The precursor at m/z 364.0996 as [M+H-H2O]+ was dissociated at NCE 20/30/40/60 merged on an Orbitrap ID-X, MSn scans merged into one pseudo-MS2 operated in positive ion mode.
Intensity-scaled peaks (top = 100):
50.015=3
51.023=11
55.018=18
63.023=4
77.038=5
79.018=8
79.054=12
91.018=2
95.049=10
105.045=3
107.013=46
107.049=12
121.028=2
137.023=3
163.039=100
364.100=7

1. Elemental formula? C21H19NO4S
2. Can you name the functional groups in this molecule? amide, alcohol, benzene ring, thiophene
3. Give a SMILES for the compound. c1cc(C(O)CNC(=O)c2cccc3c2OCCO3)ccc1-c1cccs1
